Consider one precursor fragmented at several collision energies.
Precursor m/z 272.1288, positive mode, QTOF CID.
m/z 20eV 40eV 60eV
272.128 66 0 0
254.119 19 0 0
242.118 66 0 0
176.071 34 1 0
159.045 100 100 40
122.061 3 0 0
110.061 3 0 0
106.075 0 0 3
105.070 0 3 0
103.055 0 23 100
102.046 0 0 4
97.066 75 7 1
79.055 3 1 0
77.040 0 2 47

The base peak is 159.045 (C10H7O2+) when the collision energy is low and 103.055 (C8H7+) when it is high.
ADDUCT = [M+H-H2O]+
FORMULA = C16H19NO4
SMILES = Cc1ccc2oc(C(=O)NCC3(O)CCOCC3)cc2c1
